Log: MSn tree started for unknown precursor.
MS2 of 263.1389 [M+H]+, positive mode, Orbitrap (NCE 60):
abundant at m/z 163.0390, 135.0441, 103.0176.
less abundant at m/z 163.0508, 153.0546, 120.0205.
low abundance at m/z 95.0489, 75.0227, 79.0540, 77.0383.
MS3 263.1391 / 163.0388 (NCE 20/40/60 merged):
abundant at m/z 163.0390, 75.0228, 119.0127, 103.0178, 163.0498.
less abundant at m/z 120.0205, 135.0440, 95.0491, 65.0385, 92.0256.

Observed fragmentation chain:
C14H19N2O3+, minus C5H12N2 gives C9H7O3+
{"formula": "C14H18N2O3", "smiles": "COC(=O)c1ccc(C(=O)N2CCC(N)CC2)cc1"}
